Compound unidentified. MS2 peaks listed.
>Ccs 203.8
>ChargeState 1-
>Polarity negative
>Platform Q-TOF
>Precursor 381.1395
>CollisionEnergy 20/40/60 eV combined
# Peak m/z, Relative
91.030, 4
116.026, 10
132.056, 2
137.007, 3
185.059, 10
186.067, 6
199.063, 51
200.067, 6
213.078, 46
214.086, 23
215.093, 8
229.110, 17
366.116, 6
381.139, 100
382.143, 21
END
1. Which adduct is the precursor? [M-H]-
2. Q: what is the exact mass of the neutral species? 382.1463
3. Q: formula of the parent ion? C20H21N4O2S-
4. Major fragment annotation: 366.116 C19H18N4O2S-, 229.110 C12H13N4O-, 213.078 C11H9N4O-, 199.063 C10H7N4O-, 186.067 C10H8N3O-, 91.030 C5H3N2-
5. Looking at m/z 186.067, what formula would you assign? C10H8N3O-
6. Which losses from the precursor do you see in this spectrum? CH3 (a methyl radical) to 366.116
7. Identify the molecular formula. C20H22N4O2S
8. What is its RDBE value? 12
9. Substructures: methoxy; aniline nitrogen; thioether; benzene ring; pyridine; pyrimidine
10. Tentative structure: COc1cc(CN(C)c2ccc(-c3nc(C)cc(=O)[nH]3)cn2)ccc1SC
